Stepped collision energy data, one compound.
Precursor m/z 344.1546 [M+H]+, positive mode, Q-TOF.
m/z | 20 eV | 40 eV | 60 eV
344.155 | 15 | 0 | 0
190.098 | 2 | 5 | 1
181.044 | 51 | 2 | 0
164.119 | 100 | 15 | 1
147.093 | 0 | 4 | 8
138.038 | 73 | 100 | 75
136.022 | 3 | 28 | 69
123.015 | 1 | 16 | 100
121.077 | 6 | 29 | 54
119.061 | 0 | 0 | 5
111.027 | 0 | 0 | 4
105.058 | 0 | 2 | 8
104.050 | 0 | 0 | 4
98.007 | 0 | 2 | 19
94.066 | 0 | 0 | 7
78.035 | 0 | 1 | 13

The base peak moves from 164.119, C9H14N3+, at the lowest energy to 123.015, C6H5NS+, at the highest.
{"fragments": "181.044 C8H9N2OS+, 164.119 C9H14N3+, 138.038 C7H8NS+, 136.022 C7H6NS+, 123.015 C6H5NS+, 121.077 C7H9N2+, 98.007 C4H4NS+, 78.035 C5H4N+", "formula": "C17H21N5OS", "smiles": "O=C(NC(c1nccs1)C1CC1)N1CCN(c2ccccn2)CC1", "name": "N-[cyclopropyl(1,3-thiazol-2-yl)methyl]-4-(pyridin-2-yl)piperazine-1-carboxamide"}
